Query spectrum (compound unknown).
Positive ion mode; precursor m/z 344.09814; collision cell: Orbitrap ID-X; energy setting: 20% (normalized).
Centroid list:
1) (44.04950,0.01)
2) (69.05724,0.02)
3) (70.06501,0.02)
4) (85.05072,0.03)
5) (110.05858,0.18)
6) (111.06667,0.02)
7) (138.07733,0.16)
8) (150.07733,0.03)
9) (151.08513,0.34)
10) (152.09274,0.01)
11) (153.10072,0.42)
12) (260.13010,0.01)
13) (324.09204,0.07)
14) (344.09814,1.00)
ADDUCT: [M+H]+
NEUTRAL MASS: 343.0915
PRECURSOR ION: C13H16F2N5O2S+
FRAGMENTS: 324.09204 C13H15FN5O2S+, 153.10072 C6H11N5+, 151.08513 C6H9N5+, 150.07733 C6H8N5+, 138.07733 C5H8N5+, 110.05858 C4H6N4+
NEUTRAL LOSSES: FH (hydrogen fluoride) to 324.09204
FORMULA: C13H15F2N5O2S
RDBE: 8
GROUPS: aniline nitrogen; sulfonamide; benzene ring; piperazine
SMILES: C1CN(S(=O)(=O)c2cccc(C(F)F)c2)CCN1c1ncn[nH]1
